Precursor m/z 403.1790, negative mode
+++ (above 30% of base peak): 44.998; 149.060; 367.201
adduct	[M+Cl]-
candidate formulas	C22H28N2O3 (-1.1 ppm), C14H30ClFN6O2 (-1.9 ppm), C17H37ClN2S2 (+2.5 ppm), C19H29FN2O4 (-4.2 ppm), C15H33FN4OS2 (+4.4 ppm); 21 CHNOPSFCl formulas within 5 ppm
formula	C22H28N2O3
fragments	367.201 C22H27N2O3-; 149.060 C9H9O2-
neutral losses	ClH (hydrogen chloride) to 367.201
name	Methoxyfenozide
smiles	COc1cccc(C(=O)NN(C(=O)c2cc(C)cc(C)c2)C(C)(C)C)c1C
instrument	Orbitrap ID-X
collision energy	NCE 15/20/60 merged
